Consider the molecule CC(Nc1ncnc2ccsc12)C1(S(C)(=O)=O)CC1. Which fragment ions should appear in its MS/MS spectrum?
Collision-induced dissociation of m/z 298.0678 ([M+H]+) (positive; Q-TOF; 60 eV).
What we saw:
30-100% | 135.0015 [C6H3N2S+] / 152.0283 [C6H6N3S+]
5-30% | 81.0003 [CH5O2S+] / 92.0367 / 98.0058 [C4H4NS+] / 107.9905 / 125.0169 / 136.9984
0-5% | 62.9899 [CH3OS+] / 110.0064 / 154.0233 / 164.0277 [C7H6N3S+]
Ion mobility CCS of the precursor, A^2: 164.4
